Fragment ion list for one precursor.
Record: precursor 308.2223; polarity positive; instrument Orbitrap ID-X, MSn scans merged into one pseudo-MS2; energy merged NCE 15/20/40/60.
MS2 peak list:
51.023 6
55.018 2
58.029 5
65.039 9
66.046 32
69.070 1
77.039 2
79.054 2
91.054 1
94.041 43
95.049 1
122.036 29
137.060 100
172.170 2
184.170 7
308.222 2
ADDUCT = [M+H]+
FORMULA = C18H29NO3
CLASS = Methoxyphenols
SMILES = COc1cc(CNC(=O)CCCCCCC(C)C)ccc1O
NAME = Dihydrocapsaicin
